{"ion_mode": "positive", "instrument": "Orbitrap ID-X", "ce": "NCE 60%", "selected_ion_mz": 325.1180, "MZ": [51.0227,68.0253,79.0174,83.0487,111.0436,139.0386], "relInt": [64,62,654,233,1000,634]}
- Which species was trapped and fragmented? [M+H]+
- What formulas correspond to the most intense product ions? 139.0386 C7H7O3+, 111.0436 C6H7O2+, 83.0487 C5H7O+, 79.0174 C5H3O+, 68.0253 C4H4O+, 51.0227 C4H3+
- Identify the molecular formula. C18H16N2O4
- Number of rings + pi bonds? 12
- Output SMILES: COC(=O)c1ccc(Cn2cnc(-c3ccc(C)cc3)cc2=O)o1
